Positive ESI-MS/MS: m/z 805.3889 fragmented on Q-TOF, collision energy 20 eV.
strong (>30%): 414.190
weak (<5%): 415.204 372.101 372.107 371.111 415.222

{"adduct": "[2M+Na]+", "neutral_mass": "391.2008", "formula": "C22H25N5O2", "fragments": "414.190 C22H25N5NaO2+", "rdbe": "13"}
